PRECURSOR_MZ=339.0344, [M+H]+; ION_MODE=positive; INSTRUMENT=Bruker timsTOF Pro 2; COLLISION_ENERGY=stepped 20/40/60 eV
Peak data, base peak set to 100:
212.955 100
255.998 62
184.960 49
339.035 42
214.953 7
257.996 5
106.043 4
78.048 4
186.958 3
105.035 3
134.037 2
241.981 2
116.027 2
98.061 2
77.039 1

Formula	C14H15BrN2O3
Smiles	c1c(C(=O)O)ccc(CN(C)Cc2cc(C)on2)c1Br
Name	3-bromo-4-({methyl[(5-methyl-1,2-oxazol-3-yl)methyl]amino}methyl)benzoic acid
